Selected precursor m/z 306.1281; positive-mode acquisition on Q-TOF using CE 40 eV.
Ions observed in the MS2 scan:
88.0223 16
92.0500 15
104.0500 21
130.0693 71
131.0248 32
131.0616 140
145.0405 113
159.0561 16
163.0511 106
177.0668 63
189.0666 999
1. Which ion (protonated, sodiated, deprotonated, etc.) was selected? [M+H]+
2. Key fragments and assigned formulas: 189.0666 C10H9N2O2+; 177.0668 C9H9N2O2+; 163.0511 C8H7N2O2+; 145.0405 C8H5N2O+; 131.0616 C8H7N2+; 131.0248 C7H3N2O+; 130.0693 C6H12NS+
3. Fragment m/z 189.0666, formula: C10H9N2O2+
4. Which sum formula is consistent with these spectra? C15H19N3O2S
5. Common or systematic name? methyl 2-[(2-methylthiomorpholin-4-yl)methyl]imidazo[1,2-a]pyridine-8-carboxylate
6. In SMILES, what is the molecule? COC(=O)c1cccn2cc(CN3CCSC(C)C3)nc12
